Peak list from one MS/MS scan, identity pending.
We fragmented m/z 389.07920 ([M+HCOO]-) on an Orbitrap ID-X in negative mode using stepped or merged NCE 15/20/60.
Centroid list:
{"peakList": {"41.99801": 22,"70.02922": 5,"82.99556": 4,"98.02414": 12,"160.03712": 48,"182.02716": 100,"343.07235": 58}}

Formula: C15H15F3N2O2S
Smiles: CC(O)(CNC(=O)Nc1cccc(C(F)(F)F)c1)c1cccs1
